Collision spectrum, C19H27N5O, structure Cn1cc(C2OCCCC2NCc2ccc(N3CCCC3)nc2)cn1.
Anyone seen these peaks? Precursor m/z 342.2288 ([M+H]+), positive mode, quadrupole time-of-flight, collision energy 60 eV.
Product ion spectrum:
mz = np.array([106.0653, 107.0606, 133.0765, 147.0921, 149.1076, 161.1079, 163.1234])
intensity = np.array([49, 80, 99, 53, 59, 100, 89])
label = ["C7H8N+", "C6H7N2+", "C8H9N2+", "C9H11N2+", "C9H13N2+", "C10H13N2+", "C10H15N2+"]
Collision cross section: 181.1
